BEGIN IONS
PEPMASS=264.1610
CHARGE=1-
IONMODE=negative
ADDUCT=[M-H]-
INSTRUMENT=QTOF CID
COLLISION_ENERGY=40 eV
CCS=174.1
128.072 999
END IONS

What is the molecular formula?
C15H23NO3
Rings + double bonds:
5
Please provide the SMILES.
CC1CCC(=CC(=O)N2CCC(C)(C(=O)O)C2)CC1
Which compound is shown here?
3-methyl-1-[2-(4-methylcyclohexylidene)acetyl]pyrrolidine-3-carboxylic acid
